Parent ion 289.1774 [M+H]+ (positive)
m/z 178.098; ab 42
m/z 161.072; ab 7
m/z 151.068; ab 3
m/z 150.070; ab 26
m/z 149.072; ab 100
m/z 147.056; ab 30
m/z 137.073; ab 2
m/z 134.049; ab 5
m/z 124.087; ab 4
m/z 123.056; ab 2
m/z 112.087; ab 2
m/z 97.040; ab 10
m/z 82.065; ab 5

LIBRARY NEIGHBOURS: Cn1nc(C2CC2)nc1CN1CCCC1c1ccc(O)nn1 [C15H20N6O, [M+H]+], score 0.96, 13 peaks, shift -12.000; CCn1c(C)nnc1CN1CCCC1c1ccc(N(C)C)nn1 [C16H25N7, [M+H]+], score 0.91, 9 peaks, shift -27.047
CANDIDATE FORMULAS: C14H20N6O (+0.9 ppm), C12H25N4O2P (-4.8 ppm), C13H25ClN4O (-5.4 ppm), C9H20F4N6 (+5.4 ppm), C16H29ClS (+7.9 ppm); 14 CHNOPSFCl formulas within 10 ppm
FORMULA: C14H20N6O
FRAGMENTS: 178.098 C9H12N3O+; 161.072 C9H9N2O+; 149.072 C8H9N2O+; 147.056 C8H7N2O+; 124.087 C6H10N3+; 97.040 C4H5N2O+; 82.065 C5H8N+
SMILES: CCn1c(C)nnc1CN1CCCC1c1ccc(O)nn1
NAME: 6-{1-[(4-ethyl-5-methyl-4H-1,2,4-triazol-3-yl)methyl]pyrrolidin-2-yl}pyridazin-3-ol
INSTRUMENT: Bruker timsTOF Pro 2
COLLISION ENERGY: 40 eV
CCS: 167.0
